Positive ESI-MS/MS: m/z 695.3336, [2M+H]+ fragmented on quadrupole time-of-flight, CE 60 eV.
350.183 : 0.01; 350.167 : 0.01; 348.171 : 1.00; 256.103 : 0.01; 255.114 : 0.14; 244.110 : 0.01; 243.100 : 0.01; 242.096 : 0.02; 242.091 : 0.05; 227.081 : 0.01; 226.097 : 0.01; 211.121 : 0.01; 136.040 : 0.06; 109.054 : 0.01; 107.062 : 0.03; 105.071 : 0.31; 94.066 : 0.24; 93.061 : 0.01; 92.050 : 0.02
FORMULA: C21H21N3O2
PRECURSOR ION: C42H43N6O4+
SMILES: c1ccc(CN(Cc2ccccc2C)C(=O)c2ccn(C)c(=O)c2)cn1
